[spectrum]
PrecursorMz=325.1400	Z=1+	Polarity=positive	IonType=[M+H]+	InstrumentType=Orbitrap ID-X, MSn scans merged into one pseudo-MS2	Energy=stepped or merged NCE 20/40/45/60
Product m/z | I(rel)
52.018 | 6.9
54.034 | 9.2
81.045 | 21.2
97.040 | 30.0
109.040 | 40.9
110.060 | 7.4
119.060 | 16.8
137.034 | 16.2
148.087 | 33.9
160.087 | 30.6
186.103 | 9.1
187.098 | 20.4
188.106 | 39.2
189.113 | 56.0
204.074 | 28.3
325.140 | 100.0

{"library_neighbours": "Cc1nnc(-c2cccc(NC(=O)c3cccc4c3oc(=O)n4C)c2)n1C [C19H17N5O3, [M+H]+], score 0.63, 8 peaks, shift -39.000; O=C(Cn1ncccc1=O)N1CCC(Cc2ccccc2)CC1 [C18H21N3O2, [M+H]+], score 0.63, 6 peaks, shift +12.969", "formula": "C16H16N6O2", "precursor_ion": "C16H17N6O2+", "groups": "amide, pyridine, pyrazole", "smiles": "Cn1cc(-c2cc(CNC(=O)Cn3ncccc3=O)ccn2)cn1"}
